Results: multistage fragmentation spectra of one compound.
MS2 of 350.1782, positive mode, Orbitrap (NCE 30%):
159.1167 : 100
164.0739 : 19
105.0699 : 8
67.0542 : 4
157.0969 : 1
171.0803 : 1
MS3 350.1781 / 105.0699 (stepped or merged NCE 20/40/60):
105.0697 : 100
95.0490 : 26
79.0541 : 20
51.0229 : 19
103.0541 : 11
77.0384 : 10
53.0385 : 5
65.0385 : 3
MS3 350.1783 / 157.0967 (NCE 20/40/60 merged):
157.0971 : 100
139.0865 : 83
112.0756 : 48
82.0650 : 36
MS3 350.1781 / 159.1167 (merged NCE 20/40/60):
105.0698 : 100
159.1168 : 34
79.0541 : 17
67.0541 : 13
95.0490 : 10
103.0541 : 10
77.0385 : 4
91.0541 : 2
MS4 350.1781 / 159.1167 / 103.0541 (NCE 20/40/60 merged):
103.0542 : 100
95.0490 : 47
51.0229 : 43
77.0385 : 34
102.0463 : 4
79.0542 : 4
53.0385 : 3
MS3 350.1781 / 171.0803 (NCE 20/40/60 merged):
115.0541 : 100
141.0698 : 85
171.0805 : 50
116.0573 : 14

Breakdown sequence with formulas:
C19H28NO3S+, minus C11H19NO3S gives C8H9+
C19H28NO3S+, minus C7H13NO3S gives C12H15+, minus C4H8 gives C8H7+
C19H28NO3S+, minus C7H17NO2S gives C12H11O+
1. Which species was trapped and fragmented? [M+H]+
2. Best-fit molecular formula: C19H27NO3S
3. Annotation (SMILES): Cc1cccc(C2(C(=O)N3CCCC(S(C)(=O)=O)C3)CCCC2)c1
